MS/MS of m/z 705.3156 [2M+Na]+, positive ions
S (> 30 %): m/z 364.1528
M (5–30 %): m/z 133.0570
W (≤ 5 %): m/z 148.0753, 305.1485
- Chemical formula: C20H23NO4
- Annotated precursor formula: C40H46N2NaO8+
- Connectivity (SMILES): C1(O)CC(c2cccc(OC)c2)N(C(=O)Cc2ccc(OC)cc2)C1
- Which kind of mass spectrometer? Bruker timsTOF Pro 2
- CE: 60 eV
- CCS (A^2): 266.0
